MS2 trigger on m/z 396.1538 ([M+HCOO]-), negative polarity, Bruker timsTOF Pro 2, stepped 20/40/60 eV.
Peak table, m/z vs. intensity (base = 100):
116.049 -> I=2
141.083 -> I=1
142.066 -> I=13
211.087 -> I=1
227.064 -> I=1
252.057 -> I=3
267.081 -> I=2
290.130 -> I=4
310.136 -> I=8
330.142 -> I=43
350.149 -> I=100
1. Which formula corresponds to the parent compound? C18H20F3N3O
2. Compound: 4-(1-cyanocyclopropyl)-N-[1-(2,2,2-trifluoroethyl)piperidin-3-yl]benzamide
3. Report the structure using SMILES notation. N#CC1(c2ccc(C(=O)NC3CCCN(CC(F)(F)F)C3)cc2)CC1
